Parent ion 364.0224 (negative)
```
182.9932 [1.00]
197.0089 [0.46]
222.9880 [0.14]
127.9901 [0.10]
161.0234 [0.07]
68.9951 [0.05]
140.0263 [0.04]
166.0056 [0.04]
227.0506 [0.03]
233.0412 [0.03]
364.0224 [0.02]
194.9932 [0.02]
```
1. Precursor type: [M-H]-
2. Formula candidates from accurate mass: C10H4F5N7O3 (+0.3 ppm), C15H9F6NOS (-3.4 ppm), C14H12Cl2F3N3O (-3.5 ppm), C18H6ClF2N5 (+4.6 ppm), C9H17ClNO10P (+5.0 ppm); 73 CHNOPSFCl formulas within 5 ppm
3. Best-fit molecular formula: C14H12Cl2F3N3O
4. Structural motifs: amide; benzene ring; pyrazole; trifluoromethyl; aryl chloride
5. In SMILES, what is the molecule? Cc1cccc(NC(=O)Cn2nc(C(F)(F)F)c(Cl)c2C)c1Cl
6. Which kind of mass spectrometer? Orbitrap ID-X
7. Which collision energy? NCE 45%
